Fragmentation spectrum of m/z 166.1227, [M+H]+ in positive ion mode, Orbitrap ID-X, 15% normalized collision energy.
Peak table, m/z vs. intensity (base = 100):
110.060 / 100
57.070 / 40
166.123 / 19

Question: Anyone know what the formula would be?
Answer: C10H15NO
Question: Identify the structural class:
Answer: Benzenoids / Phenol ethers
Question: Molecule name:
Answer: 2-(2-methylpropoxy)aniline
Question: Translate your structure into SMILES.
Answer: CC(C)COc1ccccc1N
